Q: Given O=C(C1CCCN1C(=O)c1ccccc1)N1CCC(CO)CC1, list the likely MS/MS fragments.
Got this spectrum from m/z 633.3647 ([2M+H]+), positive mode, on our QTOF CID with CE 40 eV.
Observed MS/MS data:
STRONG, over 30% at m/z 174.092, 202.087.
MEDIUM, 5 to 30% at m/z 105.034, 317.184.
WEAK, up to 5% at m/z 202.122.
Ion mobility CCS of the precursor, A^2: 234.7
